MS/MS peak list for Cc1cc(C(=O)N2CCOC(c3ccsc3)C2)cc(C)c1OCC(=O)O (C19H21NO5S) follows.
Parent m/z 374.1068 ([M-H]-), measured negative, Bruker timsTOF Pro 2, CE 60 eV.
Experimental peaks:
mz,intensity,formula
82.9948,3,C4H3S-
96.0034,4,C5H4S-
110.9906,4,C5H3OS-
111.0272,22,C6H7S-
119.0510,6,C8H7O-
120.0576,100,C8H8O-
121.0657,89,C8H9O-
123.0155,8,C6H5NS-
124.0234,3,C6H6NS-
136.0223,7,C7H6NS-
138.0383,24,C7H8NS-
148.0525,13,C9H8O2-
149.0606,11,C9H9O2-
160.0770,11,C10H10NO-
204.1038,7,C12H14NO2-
316.1002,26,C17H18NO3S-
